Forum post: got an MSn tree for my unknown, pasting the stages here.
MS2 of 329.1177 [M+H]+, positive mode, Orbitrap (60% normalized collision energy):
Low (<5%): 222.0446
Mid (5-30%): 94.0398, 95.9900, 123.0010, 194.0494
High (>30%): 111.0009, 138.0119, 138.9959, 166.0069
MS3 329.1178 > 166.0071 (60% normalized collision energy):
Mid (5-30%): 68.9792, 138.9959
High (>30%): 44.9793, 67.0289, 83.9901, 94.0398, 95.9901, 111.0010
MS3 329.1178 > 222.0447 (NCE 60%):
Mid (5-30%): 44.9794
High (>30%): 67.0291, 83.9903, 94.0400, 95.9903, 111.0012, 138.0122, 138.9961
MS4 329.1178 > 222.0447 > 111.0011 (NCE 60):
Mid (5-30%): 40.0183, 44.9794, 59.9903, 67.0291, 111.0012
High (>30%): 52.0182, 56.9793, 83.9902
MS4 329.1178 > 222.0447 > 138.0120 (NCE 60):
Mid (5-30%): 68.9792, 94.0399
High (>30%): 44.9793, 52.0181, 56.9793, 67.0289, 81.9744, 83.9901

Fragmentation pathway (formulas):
C15H17N6OS+ -(C7H9N)-> C8H8N5OS+
Which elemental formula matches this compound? C15H16N6OS. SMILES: CCn1nnc2c(SCC(=O)N(C)c3ccccc3)ncnc21.
